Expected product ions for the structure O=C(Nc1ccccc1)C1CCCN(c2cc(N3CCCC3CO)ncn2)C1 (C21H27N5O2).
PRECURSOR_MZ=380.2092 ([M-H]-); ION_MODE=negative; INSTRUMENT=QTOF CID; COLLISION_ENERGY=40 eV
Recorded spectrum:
92.051 999
96.045 60 C5H6NO-
121.053 25
135.067 41 C6H7N4-
148.077 24
163.097 23 C8H11N4-
174.092 406
176.072 21
186.089 29 C10H10N4-
189.114 407 C10H13N4-
191.092 89 C9H11N4O-
193.108 101 C9H13N4O-
219.125 525
231.158 36 C13H19N4-
245.139 119 C13H17N4O-
380.211 332
CCS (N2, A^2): 190.3
